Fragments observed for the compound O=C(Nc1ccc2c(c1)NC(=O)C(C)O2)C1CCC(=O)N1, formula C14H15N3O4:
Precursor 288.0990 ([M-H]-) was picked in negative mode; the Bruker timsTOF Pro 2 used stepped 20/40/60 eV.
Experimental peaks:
strong (>30%): 148.0280 [C7H4N2O2-] 232.0726 [C11H10N3O3-] 288.0990 [C14H14N3O4-]
medium (5-30%): 94.0296 [C5H4NO-] 121.0408 [C6H5N2O-] 134.0610 [C8H8NO-] 149.0356 [C7H5N2O2-] 245.0929 [C13H13N2O3-]
CCS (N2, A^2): 171.0
